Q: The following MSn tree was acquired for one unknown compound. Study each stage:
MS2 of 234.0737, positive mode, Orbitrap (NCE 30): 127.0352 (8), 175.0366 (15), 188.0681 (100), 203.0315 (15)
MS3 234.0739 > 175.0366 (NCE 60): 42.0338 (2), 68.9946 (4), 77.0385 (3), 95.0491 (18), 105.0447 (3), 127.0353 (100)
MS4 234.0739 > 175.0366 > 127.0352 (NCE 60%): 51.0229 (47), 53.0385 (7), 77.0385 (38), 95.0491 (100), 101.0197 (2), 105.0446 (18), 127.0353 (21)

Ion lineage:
C10H11F3NO2+ -(C2H5NO)-> C8H6F3O+ -(CHFO)-> C7H5F2+
{"adduct": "[M+H]+", "formula": "C10H10F3NO2", "smiles": "CNC(C(=O)O)c1ccc(C(F)(F)F)cc1"}
